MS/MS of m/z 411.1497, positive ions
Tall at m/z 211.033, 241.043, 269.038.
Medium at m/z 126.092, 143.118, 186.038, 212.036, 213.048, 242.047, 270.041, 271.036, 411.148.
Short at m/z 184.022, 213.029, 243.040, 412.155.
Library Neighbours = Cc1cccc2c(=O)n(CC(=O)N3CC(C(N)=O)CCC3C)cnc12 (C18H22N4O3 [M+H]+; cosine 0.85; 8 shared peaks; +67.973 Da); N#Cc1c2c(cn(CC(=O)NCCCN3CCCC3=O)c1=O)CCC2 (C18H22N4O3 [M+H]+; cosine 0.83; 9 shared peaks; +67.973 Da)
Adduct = [M+H]+
Neutral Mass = 410.1413
Candidate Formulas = C21H22N4O3S (+2.8 ppm), C24H24FO3P (-5.6 ppm), C11H28FN4O7PS (+5.8 ppm); 181 CHNOPSFCl formulas within 10 ppm
Formula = C21H22N4O3S
Fragments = 269.038 C14H9N2O2S+, 241.043 C13H9N2OS+, 211.033 C12H7N2S+, 143.118 C7H15N2O+, 126.092 C7H12NO+
Smiles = O=C(COc1ncnc2scc(-c3ccccc3)c12)NCCCN1CCCC1=O
Instrument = Bruker timsTOF Pro 2
Collision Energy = stepped 20/40/60 eV
Ccs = 190.6
